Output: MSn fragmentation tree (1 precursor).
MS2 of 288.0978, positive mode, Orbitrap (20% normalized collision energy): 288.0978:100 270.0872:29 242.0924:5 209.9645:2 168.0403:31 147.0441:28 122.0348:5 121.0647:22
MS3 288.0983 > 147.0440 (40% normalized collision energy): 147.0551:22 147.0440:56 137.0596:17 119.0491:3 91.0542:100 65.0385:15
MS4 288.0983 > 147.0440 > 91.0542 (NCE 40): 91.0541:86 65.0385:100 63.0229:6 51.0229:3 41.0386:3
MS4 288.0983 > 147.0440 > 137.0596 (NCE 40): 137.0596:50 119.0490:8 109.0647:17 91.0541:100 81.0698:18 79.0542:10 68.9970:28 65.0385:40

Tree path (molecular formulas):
C14H14N3O4+ -(C5H7N3O2)-> C9H7O2+ -(C2O2)-> C7H7+
Question: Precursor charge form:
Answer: [M+H]+
Question: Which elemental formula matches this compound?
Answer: C14H13N3O4
Question: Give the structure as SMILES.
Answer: c1c(C(=O)Nc2ccn(CC(=O)O)n2)ccc2c1CCO2
